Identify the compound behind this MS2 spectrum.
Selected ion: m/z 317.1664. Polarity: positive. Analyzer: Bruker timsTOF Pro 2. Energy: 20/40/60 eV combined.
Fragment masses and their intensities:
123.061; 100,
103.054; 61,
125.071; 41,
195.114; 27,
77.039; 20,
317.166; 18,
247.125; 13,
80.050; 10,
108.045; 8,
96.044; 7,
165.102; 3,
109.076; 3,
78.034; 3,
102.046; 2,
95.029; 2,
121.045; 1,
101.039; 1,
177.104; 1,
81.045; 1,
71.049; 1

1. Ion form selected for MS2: [M+H]+
2. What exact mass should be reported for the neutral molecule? 316.1587
3. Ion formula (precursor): C18H22FN2O2+
4. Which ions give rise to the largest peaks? 247.125 C14H16FN2O+; 195.114 C10H15N2O2+; 125.071 C6H9N2O+; 123.061 C8H8F+; 108.045 C6H6NO+; 103.054 C8H7+; 80.050 C5H6N+; 77.039 C6H5+
5. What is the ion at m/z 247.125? C14H16FN2O+
6. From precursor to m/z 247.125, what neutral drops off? C4H6O
7. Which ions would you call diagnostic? 77.039 = phenyl
8. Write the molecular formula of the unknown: C18H21FN2O2
9. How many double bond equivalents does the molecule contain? 9
10. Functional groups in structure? secondary amine, benzene ring, pyridine, aryl fluoride
11. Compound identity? [1-(3-fluorophenyl)ethyl]({[2-(oxolan-3-yloxy)pyridin-4-yl]methyl})amine
12. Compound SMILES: CC(NCc1ccnc(OC2CCOC2)c1)c1cccc(F)c1
